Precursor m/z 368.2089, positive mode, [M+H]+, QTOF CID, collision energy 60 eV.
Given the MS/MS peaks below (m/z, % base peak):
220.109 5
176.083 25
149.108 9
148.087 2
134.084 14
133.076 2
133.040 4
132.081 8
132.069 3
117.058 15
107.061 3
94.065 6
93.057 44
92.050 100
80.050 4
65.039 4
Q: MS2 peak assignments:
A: 176.083 C9H10N3O+; 93.057 C6H7N+; 92.050 C6H6N+
Q: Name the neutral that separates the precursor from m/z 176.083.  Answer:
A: C11H16N2O
Q: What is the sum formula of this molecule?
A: C20H25N5O2
Q: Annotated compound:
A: 1-cyclopropyl-3-{[2-(morpholin-4-yl)pyridin-4-yl]methyl}-1-[(pyridin-2-yl)methyl]urea
Q: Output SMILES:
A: O=C(NCc1ccnc(N2CCOCC2)c1)N(Cc1ccccn1)C1CC1
